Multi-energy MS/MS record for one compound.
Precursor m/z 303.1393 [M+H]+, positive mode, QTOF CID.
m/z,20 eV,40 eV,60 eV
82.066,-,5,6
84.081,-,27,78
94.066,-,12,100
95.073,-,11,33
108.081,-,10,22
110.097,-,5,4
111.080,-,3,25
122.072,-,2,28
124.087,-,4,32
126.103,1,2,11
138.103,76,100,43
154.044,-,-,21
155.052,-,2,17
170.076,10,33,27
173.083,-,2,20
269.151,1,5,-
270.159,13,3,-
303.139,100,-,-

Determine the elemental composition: C14H18N6S. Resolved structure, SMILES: Cc1nnc(SCc2nnc(C(C)C)n2C)c(C#N)c1C.
